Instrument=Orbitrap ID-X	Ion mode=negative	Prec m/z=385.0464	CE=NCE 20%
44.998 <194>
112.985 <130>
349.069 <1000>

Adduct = [M+Cl]-
Candidate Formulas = C13H19FN2O4S2 (-0.1 ppm), C10H15ClF4N4O3 (+0.3 ppm), C14H15FN6S2 (-3.9 ppm); 62 CHNOPSFCl formulas within 5 ppm
Formula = C13H19FN2O4S2
Fragments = 349.069 C13H18FN2O4S2-
Neutral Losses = ClH (hydrogen chloride) to 349.069
Smiles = Cc1ccc(S(=O)(=O)N2CCCC(NS(C)(=O)=O)C2)cc1F
